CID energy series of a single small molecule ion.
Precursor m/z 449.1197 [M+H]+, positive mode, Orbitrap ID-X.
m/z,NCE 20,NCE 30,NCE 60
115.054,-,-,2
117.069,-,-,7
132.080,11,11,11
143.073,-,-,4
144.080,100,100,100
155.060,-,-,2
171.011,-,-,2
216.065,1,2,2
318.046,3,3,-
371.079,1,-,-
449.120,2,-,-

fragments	144.080 C10H10N+, 132.080 C9H10N+
formula	C21H24N2O5S2
smiles	COc1ccc(S(=O)(=O)C2CS(=O)(=O)CC2NCCc2c[nH]c3ccccc23)cc1
